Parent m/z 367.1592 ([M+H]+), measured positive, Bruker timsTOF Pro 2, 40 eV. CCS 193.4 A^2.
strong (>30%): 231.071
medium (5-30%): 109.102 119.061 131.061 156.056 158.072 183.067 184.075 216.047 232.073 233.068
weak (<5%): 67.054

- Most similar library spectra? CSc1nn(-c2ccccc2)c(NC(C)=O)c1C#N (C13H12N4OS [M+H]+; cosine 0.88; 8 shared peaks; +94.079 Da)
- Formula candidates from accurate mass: C12H24ClFN8S (+0.6 ppm), C20H22N4OS (+1.3 ppm), C15H20ClFN8 (+9.8 ppm); 81 CHNOPSFCl formulas within 10 ppm
- MolecularFormula: C20H22N4OS
- Which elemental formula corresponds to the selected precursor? C20H23N4OS+
- Assigned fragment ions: 231.071 C11H11N4S+; 183.067 C10H7N4+; 109.102 C8H13+
- Any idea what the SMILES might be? CSc1nn(-c2ccccc2)c(NC(=O)CC2CC3CCC2C3)c1C#N
